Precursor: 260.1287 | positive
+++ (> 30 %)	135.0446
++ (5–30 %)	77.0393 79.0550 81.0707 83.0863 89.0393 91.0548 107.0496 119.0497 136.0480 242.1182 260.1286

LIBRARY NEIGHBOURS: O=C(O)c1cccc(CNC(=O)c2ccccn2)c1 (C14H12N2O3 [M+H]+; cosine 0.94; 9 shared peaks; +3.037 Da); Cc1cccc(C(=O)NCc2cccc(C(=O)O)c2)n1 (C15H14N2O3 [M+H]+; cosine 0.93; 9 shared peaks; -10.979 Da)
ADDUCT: [M+H]+
CANDIDATE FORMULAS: C6H19FN5O3P (+1.8 ppm), C15H17NO3 (+2.2 ppm), C10H17F4NO2 (+7.3 ppm), C13H14FN5 (-7.3 ppm); 13 CHNOPSFCl formulas within 10 ppm
FORMULA: C15H17NO3
GROUPS: carboxylic acid, amide, benzene ring
SMILES: O=C(CC1C=CCC1)NCc1cccc(C(=O)O)c1
INSTRUMENT: Bruker timsTOF Pro 2
COLLISION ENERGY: stepped 20/40/60 eV
CCS: 162.9
